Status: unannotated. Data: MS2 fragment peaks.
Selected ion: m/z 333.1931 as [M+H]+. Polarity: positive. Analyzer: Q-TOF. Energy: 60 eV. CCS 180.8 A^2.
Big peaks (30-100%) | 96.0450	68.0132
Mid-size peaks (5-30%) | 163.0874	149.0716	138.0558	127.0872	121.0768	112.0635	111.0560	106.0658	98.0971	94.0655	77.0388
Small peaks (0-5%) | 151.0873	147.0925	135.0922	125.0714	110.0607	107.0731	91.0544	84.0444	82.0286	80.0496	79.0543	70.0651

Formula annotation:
C17H24N4O3
Q: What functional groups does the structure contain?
amide; methoxy; pyrrolidine; pyrazole
Deduced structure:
CCc1noc(C)c1C(=O)N1CCCC1c1c(C)nn(C)c1OC
